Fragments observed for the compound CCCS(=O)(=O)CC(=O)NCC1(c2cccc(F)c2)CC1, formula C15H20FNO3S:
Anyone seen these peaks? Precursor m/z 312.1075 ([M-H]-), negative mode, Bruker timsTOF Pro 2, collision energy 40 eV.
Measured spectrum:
high (> 30 %): 78.9866
mid (5–30 %): 63.9636	121.0328
low (≤ 5 %): 162.0691
Collision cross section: 174.1
